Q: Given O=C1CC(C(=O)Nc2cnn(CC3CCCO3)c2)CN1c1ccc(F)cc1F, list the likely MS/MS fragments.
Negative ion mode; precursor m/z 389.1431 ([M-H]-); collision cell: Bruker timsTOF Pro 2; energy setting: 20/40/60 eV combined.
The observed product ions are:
108.021 / 31; 135.044 / 33; 164.047 / 20; 220.110 / 226; 248.105 / 999
